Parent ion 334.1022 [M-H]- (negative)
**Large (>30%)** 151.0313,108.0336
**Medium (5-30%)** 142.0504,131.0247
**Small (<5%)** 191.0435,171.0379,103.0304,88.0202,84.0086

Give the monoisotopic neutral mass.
335.1093
Top-ranked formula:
C13H16F3N3O4
Precursor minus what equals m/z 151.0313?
C6H11F2NO3
Detected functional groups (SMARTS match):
alcohol; urea; pyridine; trifluoromethyl
Can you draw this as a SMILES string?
O=c1c(NC(=O)NC2(CO)CCOC2)cccn1CC(F)(F)F
Instrument:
Bruker timsTOF Pro 2
Collision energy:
60 eV
Collision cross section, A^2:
175.7
